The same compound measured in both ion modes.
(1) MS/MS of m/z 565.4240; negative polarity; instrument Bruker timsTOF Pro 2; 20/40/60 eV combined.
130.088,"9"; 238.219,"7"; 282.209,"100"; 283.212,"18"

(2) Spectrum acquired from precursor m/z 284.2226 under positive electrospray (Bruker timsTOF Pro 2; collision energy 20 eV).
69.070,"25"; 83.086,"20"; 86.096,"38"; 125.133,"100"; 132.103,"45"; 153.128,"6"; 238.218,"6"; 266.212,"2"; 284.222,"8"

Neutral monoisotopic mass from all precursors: 283.2156 from 565.4240 as [2M-H]-, 283.2153 from 284.2226 as [M+H]+.
{"formula": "C16H29NO3", "fragments": "from the [2M-H]- precursor, 282.209 C16H28NO3-; 238.219 C15H28NO-; 130.088 C6H12NO2-", "smiles": "CC(C)CC(NC(=O)C1CCC(C(C)C)CC1)C(=O)O"}
